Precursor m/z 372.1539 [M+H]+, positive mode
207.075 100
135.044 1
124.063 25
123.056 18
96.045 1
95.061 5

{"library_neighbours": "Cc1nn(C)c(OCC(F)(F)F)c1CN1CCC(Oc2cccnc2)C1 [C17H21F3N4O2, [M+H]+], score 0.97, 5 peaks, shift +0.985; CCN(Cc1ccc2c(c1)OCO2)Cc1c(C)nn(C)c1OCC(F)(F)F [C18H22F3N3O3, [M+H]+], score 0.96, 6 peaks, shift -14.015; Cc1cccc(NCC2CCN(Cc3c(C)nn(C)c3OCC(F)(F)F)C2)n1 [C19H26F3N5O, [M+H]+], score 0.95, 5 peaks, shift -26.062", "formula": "C17H20F3N3O3", "smiles": "Cc1nn(C)c(OCC(F)(F)F)c1CN(C)Cc1ccc2c(c1)OCO2", "name": "[(1,3-dioxaindan-5-yl)methyl]({[1,3-dimethyl-5-(2,2,2-trifluoroethoxy)-1H-pyrazol-4-yl]methyl})methylamine", "instrument": "Bruker timsTOF Pro 2", "collision_energy": "20/40/60 eV combined", "ccs": "180.3"}
